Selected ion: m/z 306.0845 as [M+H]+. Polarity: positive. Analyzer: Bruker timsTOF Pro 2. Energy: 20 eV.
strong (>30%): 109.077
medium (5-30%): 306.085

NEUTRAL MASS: 305.0769
FORMULA: C13H15N5S2
GROUPS: thioether, thiophene, imidazole
SMILES: Cn1cncc1CCSc1nnc(-c2cccs2)n1C
NAME: 4-methyl-3-{[2-(1-methyl-1H-imidazol-5-yl)ethyl]sulfanyl}-5-(thiophen-2-yl)-4H-1,2,4-triazole
